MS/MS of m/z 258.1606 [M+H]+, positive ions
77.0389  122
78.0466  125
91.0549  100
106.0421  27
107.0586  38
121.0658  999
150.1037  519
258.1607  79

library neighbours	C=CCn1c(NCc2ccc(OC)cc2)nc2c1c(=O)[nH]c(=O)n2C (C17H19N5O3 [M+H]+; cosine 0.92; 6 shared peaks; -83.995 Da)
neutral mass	257.1528
candidate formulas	C7H21ClFN7 (+0.9 ppm), C15H19N3O (+2.0 ppm), C14H24ClNO (-5.1 ppm), C10H19F4N3 (+7.1 ppm), C8H16FN9 (+8.0 ppm); 8 CHNOPSFCl formulas within 10 ppm
formula	C15H19N3O
fragments	150.1037 C8H12N3+; 121.0658 C8H9O+; 91.0549 C7H7+; 78.0466 C6H6+; 77.0389 C6H5+
smiles	COc1ccc(CN(C)c2nc(C)cc(C)n2)cc1
instrument	Bruker timsTOF Pro 2
collision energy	stepped 20/40/60 eV
ccs	157.7
